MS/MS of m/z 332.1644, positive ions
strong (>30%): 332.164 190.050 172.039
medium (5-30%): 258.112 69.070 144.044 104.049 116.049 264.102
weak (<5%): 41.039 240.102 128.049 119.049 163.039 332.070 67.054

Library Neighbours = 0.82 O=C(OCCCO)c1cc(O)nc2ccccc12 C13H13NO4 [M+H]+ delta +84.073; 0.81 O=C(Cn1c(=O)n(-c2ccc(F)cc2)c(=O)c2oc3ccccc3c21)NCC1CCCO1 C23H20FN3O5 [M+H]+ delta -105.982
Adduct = [M+H]+
Formula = C22H21NO2
Groups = ketone, benzene ring, pyridine
Smiles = Cc1ccc(C(=O)c2cn(CC3CCC3)c3ccccc3c2=O)cc1
Instrument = Orbitrap ID-X
Collision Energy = merged NCE 20/45/60
